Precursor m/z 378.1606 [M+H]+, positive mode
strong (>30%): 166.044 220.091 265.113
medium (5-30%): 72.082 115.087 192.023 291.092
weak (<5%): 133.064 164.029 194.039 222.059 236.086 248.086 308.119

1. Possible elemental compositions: C17H23N5O3S (+3.1 ppm), C21H25ClFNO2 (-6.5 ppm), C13H25F2NO9 (+9.5 ppm); 94 CHNOPSFCl formulas within 10 ppm
2. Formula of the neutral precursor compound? C17H23N5O3S
3. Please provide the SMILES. c1(NC(=O)CCC)nc2ccc(NC(=O)C(CCC)NC(N)=O)cc2s1
4. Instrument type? Bruker timsTOF Pro 2
5. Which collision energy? 40 eV
6. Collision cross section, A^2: 202.8
